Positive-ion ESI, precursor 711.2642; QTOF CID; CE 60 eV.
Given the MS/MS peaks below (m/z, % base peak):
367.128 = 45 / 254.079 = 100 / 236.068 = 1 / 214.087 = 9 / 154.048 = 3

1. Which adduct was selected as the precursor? [2M+Na]+
2. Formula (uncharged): C18H20N2O5
3. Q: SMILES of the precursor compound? O1CCN(C(=O)CCc2ncc(-c3ccc(C)cc3)o2)C(C(=O)O)C1
